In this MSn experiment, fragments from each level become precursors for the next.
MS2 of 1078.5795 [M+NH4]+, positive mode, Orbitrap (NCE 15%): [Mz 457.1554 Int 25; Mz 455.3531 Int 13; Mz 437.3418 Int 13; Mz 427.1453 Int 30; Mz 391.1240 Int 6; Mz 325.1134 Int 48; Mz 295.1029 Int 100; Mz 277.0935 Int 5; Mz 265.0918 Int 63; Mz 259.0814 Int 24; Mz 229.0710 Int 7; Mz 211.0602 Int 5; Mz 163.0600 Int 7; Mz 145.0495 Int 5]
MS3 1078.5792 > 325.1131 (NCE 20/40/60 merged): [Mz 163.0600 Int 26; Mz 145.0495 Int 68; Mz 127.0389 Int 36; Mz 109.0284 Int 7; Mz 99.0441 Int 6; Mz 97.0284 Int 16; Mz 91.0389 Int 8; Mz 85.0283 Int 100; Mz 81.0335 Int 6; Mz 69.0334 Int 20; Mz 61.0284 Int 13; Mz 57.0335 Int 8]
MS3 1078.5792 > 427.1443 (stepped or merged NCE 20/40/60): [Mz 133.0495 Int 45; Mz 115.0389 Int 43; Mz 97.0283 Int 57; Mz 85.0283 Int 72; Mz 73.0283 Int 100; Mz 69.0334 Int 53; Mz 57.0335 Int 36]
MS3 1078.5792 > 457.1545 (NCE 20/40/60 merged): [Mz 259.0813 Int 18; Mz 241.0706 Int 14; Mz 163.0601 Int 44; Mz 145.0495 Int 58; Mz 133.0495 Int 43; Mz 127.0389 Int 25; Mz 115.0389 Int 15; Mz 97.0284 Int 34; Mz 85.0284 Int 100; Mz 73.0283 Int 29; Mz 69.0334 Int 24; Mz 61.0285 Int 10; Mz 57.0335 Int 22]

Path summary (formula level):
C52H88NO22+ -(C40H67NO12)-> C12H21O10+
formula: C52H84O22
np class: Terpenoids > Triterpenoids > Oleanane triterpenoids
smiles: CC1(C)CCC2(C(=O)O)C(O)CC3(C)C(=CCC4C5(C)CCC(OC6OC(COC7OCC(O)C(O)C7OC7OCC(O)C(O)C7O)C(O)C(O)C6OC6OC(CO)C(O)C(O)C6O)C(C)(C)C5CCC43C)C2C1
